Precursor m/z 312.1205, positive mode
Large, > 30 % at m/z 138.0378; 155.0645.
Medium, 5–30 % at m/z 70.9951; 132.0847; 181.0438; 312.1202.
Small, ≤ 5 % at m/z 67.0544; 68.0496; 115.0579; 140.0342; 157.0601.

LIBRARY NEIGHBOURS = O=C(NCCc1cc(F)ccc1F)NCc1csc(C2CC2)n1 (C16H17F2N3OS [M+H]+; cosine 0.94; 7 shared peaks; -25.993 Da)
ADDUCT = [M+H]+
CANDIDATE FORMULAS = C14H13N7O2 (+0.5 ppm), C14H21N3OS2 (+2.0 ppm), C8H19Cl2N9 (-2.6 ppm), C12H12F3N7 (+8.3 ppm), C8H17F4N3O5 (+9.0 ppm); 42 CHNOPSFCl formulas within 10 ppm
FORMULA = C14H21N3OS2
FRAGMENTS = 181.0438 C8H9N2OS+, 155.0645 C7H11N2S+, 138.0378 C7H8NS+, 132.0847 C6H14NS+, 70.9951 C3H3S+, 67.0544 C5H7+
GROUPS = urea, thioether, thiazole
SMILES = N(Cc1csc(C2CC2)n1)C(=O)NC1CCC(SC)C1
INSTRUMENT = Bruker timsTOF Pro 2
COLLISION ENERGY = 20/40/60 eV combined
CCS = 176.9
